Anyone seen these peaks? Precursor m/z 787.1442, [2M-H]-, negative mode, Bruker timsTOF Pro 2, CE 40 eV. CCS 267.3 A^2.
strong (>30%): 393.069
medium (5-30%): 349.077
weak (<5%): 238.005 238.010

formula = C18H19ClN2O4S
groups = carboxylic acid; amide; benzene ring; pyrrolidine; thiazole; aryl chloride
smiles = Cc1nc(COc2ccc(Cl)cc2)sc1C(=O)N1CCC(C)(C(=O)O)C1
name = 1-{2-[(4-chlorophenoxy)methyl]-4-methyl-1,3-thiazole-5-carbonyl}-3-methylpyrrolidine-3-carboxylic acid
